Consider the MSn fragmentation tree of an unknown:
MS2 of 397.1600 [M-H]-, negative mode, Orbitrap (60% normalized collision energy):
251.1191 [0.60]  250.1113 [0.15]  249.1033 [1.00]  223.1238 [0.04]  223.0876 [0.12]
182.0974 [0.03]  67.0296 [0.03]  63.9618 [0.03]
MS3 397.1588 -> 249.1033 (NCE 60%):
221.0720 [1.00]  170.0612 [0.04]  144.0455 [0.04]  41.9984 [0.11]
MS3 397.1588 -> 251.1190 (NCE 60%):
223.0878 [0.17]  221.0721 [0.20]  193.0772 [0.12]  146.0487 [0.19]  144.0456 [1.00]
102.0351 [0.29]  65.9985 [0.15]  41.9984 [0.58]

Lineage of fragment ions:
C22H25N2O3S- -(C6H12O2S)-> C16H13N2O-
C22H25N2O3S- -(C6H10O2S)-> C16H15N2O-
1. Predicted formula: C22H26N2O3S
2. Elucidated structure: O=C(c1ccccc1)N1CCCc2ccc(NS(=O)(=O)C3CCCCC3)cc21
